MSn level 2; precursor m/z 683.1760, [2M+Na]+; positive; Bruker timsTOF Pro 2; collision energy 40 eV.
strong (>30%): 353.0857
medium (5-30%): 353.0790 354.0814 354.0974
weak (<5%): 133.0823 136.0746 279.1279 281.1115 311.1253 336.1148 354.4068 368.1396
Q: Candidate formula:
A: C16H12F2N4O2
Q: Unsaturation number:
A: 12
Q: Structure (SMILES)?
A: COc1c(F)cc(NC(=O)c2cnn(-c3ccccc3)n2)cc1F
Q: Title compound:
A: N-(3,5-difluoro-4-methoxyphenyl)-2-phenyl-2H-1,2,3-triazole-4-carboxamide
